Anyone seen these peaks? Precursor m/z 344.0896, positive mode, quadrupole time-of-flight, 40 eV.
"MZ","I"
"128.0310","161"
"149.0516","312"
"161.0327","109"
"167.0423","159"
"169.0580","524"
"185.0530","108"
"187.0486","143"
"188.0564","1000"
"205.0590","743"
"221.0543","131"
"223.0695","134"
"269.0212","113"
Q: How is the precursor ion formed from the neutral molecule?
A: [M+H]+
Q: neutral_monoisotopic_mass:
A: 343.0814
Q: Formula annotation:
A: C11H16F3N3O4S
Q: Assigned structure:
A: CN(CCO)S(=O)(=O)c1cnc(NCCO)c(C(F)(F)F)c1
